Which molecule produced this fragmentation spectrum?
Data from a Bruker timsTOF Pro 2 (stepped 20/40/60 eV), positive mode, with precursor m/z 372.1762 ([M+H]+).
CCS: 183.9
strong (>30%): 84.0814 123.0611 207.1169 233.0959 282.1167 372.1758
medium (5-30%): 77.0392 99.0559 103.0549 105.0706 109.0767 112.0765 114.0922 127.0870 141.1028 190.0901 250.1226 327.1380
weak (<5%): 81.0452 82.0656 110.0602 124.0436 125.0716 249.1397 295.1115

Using [M+H]+, the arithmetic 372.1762 - 1.0073 gives 371.1689 Da for M.
67 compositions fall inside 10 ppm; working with C17H26FN3O3S (+2.8 ppm; RDBE 6).
Fragment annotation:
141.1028 C7H13N2O+, loss of C10H14FNO2S
127.0870 C6H11N2O+, loss of C11H16FNO2S
123.0611 C8H8F+, loss of C9H19N3O3S
112.0765 C6H10NO+, loss of C11H17FN2O2S
84.0814 C5H10N+, loss of C12H17FN2O3S; tetrahydropyridinium (piperidine type)
Possible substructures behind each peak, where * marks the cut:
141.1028 *CNC(=O)N1CCC(*)CC1
123.0611 *Cc1ccc(C)c(F)c1
112.0765 *C(=O)N1CCC(*)CC1
84.0814 *C1CCN(*)CC1
Output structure CCCS(=O)(=O)NC1CCN(C(=O)NCc2ccc(C)c(F)c2)CC1, formula C17H26FN3O3S.
